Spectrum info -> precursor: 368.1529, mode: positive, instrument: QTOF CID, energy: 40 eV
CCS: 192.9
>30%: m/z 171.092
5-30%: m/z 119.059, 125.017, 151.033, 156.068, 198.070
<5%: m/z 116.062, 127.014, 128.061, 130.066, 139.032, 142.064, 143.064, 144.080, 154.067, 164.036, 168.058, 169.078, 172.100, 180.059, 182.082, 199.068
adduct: [M+H]+
neutral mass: 367.1451
precursor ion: C21H23ClN3O+
fragments: 198.070 C10H13ClNO+; 171.092 C11H11N2+; 156.068 C10H8N2+; 151.033 C9H8Cl+; 144.080 C10H10N+; 125.017 C7H6Cl+; 119.059 C7H7N2+; 116.062 C9H8+
diagnostic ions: 125.017 = chlorobenzyl
formula: C21H22ClN3O
rdbe: 12
groups: alcohol, tertiary amine, benzene ring, pyridine, aryl chloride
name: 1-(3-chlorophenyl)-3-(4-{1H-pyrrolo[2,3-b]pyridin-3-yl}-1,2,3,6-tetrahydropyridin-1-yl)propan-2-ol
smiles: OC(Cc1cccc(Cl)c1)CN1CC=C(c2c[nH]c3ncccc23)CC1
